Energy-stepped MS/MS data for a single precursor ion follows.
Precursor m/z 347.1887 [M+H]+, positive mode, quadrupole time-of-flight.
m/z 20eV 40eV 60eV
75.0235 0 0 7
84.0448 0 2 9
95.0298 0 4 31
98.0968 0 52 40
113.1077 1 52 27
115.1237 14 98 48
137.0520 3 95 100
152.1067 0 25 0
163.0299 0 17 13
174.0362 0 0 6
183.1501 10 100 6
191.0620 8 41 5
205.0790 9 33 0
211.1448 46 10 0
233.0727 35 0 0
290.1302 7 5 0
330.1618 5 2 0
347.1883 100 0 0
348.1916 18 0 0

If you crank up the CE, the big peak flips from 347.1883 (C18H24FN4O2+) to 137.0520 (C7H6FN2+).
Question: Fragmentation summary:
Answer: 233.0727 C12H10FN2O2+; 205.0790 C11H10FN2O+; 191.0620 C10H8FN2O+; 183.1501 C10H19N2O+; 163.0299 C8H4FN2O+; 152.1067 C9H14NO+; 137.0520 C7H6FN2+; 115.1237 C6H15N2+
Question: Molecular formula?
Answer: C18H23FN4O2
Question: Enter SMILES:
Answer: CC1CN(C(=O)CCCc2nc(-c3ccc(F)cc3)no2)CC(C)N1
